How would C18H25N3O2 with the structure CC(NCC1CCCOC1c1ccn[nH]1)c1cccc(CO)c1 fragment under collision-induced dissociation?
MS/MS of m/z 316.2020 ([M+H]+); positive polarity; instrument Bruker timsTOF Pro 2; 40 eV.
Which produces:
77.0394 (30, C6H5+), 79.0551 (62, C6H7+), 81.0455 (60, C4H5N2+), 91.0546 (56, C7H7+), 93.0704 (29, C7H9+), 103.0548 (30, C8H7+), 105.0703 (639, C8H9+), 107.0609 (57, C6H7N2+), 115.0546 (71, C9H7+), 117.0704 (354, C9H9+), 135.0810 (999, C9H11O+), 135.0927 (467, C8H11N2+), 153.1028 (238, C8H13N2O+)
CCS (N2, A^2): 174.2
